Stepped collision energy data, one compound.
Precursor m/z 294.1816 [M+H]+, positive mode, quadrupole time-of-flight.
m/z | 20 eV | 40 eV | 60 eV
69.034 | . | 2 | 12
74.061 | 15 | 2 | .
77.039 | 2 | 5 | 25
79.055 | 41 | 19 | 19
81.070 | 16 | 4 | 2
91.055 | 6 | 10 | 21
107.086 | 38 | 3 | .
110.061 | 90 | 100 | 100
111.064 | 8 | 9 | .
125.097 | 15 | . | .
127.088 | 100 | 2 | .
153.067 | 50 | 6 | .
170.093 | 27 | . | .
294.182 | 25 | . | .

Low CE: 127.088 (C6H11N2O+) most intense. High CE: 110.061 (C6H8NO+) most intense.
Question: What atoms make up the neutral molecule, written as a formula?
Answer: C15H23N3O3
Question: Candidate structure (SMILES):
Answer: Cc1nc(CNC(=O)NC2CCOC(C3CC3)C2)oc1C
